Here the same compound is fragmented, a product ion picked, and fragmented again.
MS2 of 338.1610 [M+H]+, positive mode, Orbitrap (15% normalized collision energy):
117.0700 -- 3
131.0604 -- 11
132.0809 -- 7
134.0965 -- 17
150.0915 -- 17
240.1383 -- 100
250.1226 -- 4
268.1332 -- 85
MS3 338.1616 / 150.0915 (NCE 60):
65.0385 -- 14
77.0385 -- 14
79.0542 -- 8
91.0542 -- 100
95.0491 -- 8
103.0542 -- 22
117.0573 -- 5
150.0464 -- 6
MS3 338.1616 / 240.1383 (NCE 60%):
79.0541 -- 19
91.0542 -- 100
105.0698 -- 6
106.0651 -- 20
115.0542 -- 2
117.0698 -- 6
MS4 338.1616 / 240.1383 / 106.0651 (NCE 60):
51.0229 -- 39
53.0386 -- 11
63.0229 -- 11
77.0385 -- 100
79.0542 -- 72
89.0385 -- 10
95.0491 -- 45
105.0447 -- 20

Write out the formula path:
C18H20N5O2+, minus C9H8N4O gives C9H12NO+
C18H20N5O2+, minus C2H2N4O gives C16H18NO+, minus C9H10O gives C7H8N+
formula: C18H19N5O2
smiles: c1cccc(C(C(=O)NC(CO)Cc2ccccc2)n2cnnn2)c1
